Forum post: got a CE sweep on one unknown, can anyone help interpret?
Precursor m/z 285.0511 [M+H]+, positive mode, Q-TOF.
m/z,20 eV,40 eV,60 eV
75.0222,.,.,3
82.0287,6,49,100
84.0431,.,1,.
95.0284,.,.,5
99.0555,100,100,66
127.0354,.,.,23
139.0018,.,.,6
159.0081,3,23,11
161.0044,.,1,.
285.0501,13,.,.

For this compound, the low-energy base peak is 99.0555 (C4H7N2O+) and the high-energy base peak is 82.0287 (C4H4NO+).
Question: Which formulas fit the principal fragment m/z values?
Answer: 159.0081 C7H5F2S+; 99.0555 C4H7N2O+; 82.0287 C4H4NO+
Question: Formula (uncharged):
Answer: C12H10F2N2O2S
Question: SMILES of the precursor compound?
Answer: Cc1cc(NC(=O)CSc2ccc(F)cc2F)on1
